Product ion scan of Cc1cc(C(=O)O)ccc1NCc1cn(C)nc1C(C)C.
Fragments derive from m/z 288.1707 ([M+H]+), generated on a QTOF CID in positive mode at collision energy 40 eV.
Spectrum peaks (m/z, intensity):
164.0713(100) C9H10NO2+;110.0843(95) C6H10N2+;123.0923(71) C7H11N2+;137.1078(66) C8H13N2+;95.0606(53) C5H7N2+;109.0764(23) C6H9N2+;83.0605(22) C4H7N2+;97.0762(18) C5H9N2+
